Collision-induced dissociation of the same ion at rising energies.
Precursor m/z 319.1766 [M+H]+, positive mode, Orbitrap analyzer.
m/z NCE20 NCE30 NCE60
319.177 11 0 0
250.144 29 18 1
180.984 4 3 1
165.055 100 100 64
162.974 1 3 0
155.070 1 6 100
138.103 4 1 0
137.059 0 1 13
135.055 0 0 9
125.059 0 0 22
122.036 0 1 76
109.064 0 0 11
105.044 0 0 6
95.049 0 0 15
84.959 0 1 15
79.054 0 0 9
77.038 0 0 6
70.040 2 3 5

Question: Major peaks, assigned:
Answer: 250.144 C14H20NO3+; 165.055 C9H9O3+; 137.059 C8H9O2+; 125.059 C7H9O2+; 109.064 C7H9O+; 95.049 C6H7O+
Question: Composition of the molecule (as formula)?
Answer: C16H22N4O3
Question: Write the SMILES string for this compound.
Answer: COc1cc(OC)cc(C(=O)NC(Cn2nccn2)C(C)C)c1
